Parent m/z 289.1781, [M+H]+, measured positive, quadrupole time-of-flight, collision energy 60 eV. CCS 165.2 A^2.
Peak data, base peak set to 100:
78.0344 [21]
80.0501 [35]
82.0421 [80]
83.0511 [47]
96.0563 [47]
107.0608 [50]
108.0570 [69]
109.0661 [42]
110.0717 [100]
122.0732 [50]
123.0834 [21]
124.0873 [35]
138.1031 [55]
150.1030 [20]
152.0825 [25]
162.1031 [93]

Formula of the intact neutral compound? C14H20N6O. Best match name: N,4,6-trimethyl-N-{[(2S,3S)-3-(1H-1,2,4-triazol-5-yl)oxolan-2-yl]methyl}pyrimidin-2-amine. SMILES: Cc1cc(C)nc(N(C)CC2OCCC2c2ncn[nH]2)n1.
